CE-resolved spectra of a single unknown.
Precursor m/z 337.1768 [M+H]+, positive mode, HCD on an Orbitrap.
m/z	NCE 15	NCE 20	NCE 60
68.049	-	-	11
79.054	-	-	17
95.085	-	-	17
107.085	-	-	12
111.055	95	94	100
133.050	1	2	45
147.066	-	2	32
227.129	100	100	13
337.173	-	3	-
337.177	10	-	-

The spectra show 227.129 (C13H15N4+) as the strongest signal at low energy, with 111.055 (C5H7N2O+) taking its place at high energy.
Fragments: 227.129 C13H15N4+, 147.066 C7H7N4+, 133.050 C6H5N4+, 111.055 C5H7N2O+, 107.085 C8H11+, 95.085 C7H11+, 79.054 C6H7+
Formula: C18H20N6O
Name: 2-(3a-{[(4-methylpyrimidin-2-yl)oxy]methyl}-octahydrocyclopenta[c]pyrrol-2-yl)pyrimidine-4-carbonitrile
Smiles: Cc1ccnc(OCC23CCCC2CN(c2nccc(C#N)n2)C3)n1
